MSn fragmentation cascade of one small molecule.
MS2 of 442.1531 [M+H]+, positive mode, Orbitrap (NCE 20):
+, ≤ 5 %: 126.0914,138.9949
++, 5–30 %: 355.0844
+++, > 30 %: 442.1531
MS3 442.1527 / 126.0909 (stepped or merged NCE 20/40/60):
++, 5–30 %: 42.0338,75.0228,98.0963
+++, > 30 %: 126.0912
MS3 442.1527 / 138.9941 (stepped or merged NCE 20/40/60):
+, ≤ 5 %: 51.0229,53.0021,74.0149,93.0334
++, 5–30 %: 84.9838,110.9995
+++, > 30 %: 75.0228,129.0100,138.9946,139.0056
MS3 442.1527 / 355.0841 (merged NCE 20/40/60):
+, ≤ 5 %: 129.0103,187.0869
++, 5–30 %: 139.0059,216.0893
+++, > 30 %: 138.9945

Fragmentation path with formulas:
C23H25ClN3O4+, minus C16H13ClN2O3 gives C7H12NO+
C23H25ClN3O4+, minus C4H9NO gives C19H16ClN2O3+
Formula	C23H24ClN3O4
Smiles	O=C1C(=O)N(CCCN2CCOCC2)C(c2cccnc2)C1=C(O)c1ccc(Cl)cc1
